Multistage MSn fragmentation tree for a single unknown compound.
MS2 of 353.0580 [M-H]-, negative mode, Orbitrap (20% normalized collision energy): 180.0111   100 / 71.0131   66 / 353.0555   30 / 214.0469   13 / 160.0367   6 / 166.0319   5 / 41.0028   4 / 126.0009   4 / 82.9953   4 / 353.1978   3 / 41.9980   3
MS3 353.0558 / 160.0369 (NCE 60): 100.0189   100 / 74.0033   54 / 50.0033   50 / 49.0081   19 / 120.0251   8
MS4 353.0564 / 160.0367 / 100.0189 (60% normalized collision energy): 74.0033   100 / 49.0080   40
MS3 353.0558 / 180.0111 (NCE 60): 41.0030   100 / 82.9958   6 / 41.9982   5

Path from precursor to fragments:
C16H12F3N2O2S-, minus C9H7NO2S gives C7H5F3N-
1. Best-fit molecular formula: C16H13F3N2O2S
2. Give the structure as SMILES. O=C(c1cccs1)N1CC(C(=O)Nc2ccccc2C(F)(F)F)C1
